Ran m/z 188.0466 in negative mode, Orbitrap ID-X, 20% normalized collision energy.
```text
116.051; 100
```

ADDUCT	[M-H]-
NEUTRAL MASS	189.0538
CANDIDATE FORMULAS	C9H7N3O2 (+0.3 ppm), C6H11ClF3N (+3.5 ppm), C4H10F3N3S (-4.6 ppm)
FORMULA	C9H7N3O2
GROUPS	carboxylic acid; benzene ring
SMILES	O=C(O)c1cnnn1-c1ccccc1
